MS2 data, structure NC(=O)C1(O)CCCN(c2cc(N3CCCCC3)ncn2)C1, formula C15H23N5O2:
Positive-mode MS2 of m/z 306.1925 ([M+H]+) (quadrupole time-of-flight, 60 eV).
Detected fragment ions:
- abundant (>30%): 191.130 205.109 205.146 231.125 233.141 261.172
- less abundant (5-30%): 135.092 193.109 203.130 217.145 259.156
